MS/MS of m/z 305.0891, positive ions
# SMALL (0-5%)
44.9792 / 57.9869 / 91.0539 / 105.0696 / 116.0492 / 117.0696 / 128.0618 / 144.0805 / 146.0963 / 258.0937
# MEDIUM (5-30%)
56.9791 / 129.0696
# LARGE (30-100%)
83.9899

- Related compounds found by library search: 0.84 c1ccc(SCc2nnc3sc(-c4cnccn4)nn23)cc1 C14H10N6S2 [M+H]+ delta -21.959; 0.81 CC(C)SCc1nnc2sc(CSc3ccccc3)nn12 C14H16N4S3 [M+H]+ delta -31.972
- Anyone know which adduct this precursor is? [M+H]+
- Molecule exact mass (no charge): 304.0816
- Elemental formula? C14H16N4S2
- List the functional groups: thioether; benzene ring
- What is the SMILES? CSCc1nnc2sc(CCCc3ccccc3)nn12
- Which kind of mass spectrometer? Orbitrap ID-X
- Energy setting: NCE 60
